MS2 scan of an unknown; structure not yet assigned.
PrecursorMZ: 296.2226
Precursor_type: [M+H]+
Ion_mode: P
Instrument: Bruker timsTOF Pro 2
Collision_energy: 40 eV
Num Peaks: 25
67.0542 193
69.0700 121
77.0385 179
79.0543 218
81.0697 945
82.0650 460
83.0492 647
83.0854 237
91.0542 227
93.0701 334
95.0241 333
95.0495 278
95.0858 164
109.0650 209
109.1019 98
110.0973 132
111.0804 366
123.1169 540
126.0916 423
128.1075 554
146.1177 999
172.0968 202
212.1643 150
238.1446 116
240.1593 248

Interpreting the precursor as [M+H]+ gives M = 296.2226 - 1.0073, i.e. 295.2153 Da.
Neutral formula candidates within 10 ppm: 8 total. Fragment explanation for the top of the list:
C10H29N7OS -0.4 ppm, 31%
C17H29NO3 +2.0 ppm, 96%
C15H26FN5 -6.4 ppm, 52%
Under C17H29NO3, m/z 146.1177 reads as C7H16NO2+; under C15H26FN5 it has no valid formula.
Since C17H29NO3 explains more fragment intensity than any rival, it was chosen (+2.0 ppm, RDBE 4).
MS2 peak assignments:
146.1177 C7H16NO2+, loss of C10H14O
128.1075 C7H14NO+, loss of C10H16O2
126.0916 C7H12NO+, loss of C10H18O2
123.1169 C9H15+, loss of C8H15NO3
111.0804 C7H11O+, loss of C10H19NO2
93.0701 C7H9+, loss of C10H21NO3
83.0492 C5H7O+, loss of C12H23NO2
82.0650 C5H8N+, loss of C12H22O3
81.0697 C6H9+, loss of C11H21NO3
Suggested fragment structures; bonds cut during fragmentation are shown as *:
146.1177 *N1CCC(CO)(CO)CC1
123.1169 *C1C(C=C(C)C)C1(C)C
With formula C17H29NO3, the structure that explains the spectrum is CC(C)=CC1C(C(=O)N2CCC(CO)(CO)CC2)C1(C)C.
